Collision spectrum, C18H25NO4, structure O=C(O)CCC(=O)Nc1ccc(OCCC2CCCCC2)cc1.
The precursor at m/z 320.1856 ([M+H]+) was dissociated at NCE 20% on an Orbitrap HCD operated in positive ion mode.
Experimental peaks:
[302.1750,100]
[220.1697,38]
[110.0599,17]
[320.1848,17]
[192.0655,10]
[111.1167,5]
[69.0698,4]
[101.0232,4]
